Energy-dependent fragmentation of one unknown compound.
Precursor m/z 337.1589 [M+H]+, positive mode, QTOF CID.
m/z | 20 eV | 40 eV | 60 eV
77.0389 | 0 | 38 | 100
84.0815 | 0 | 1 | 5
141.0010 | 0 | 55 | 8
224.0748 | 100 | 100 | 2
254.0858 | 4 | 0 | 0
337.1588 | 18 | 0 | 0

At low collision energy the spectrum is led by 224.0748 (C11H14NO2S+); at high energy, 77.0389 (C6H5+) takes over.
- Assign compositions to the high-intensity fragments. 224.0748 C11H14NO2S+; 141.0010 C6H5O2S+; 77.0389 C6H5+
- Molecular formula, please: C17H24N2O3S
- Which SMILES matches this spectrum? O=S(=O)(c1ccccc1)N1CCCCC1C(=O)N1CCCCC1
